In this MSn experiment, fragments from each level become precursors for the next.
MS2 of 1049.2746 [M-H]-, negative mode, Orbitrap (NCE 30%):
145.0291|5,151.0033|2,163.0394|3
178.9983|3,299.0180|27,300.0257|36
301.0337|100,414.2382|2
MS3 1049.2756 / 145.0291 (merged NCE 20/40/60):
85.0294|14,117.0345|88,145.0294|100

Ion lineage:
C47H53O27-, minus C38H48O25 gives C9H5O2-
formula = C47H54O27
np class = Shikimates and Phenylpropanoids; Flavonoids
name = Camelliquercetiside A
smiles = CC1OC(OCC2OC(Oc3c(-c4ccc(O)c(O)c4)oc4cc(O)cc(O)c4c3=O)C(OC(=O)C=Cc3ccc(O)cc3)C(OC3OCC(O)C(O)C3O)C2O)C(O)C(OC2OC(CO)C(O)C(O)C2O)C1O
reported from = Camellia sinensis
